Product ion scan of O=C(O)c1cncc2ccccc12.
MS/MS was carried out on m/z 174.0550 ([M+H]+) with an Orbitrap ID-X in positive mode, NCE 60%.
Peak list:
strong (>30%): 146.0599 [C9H8NO+] 103.0539 130.0649 [C9H8N+] 95.0489
medium (5-30%): 128.0493 [C9H6N+] 174.0551 [C10H8NO2+] 129.0570 [C9H7N+]
weak (<5%): 119.0489 102.0461 91.0539 53.0383 77.0383 [C6H5+]
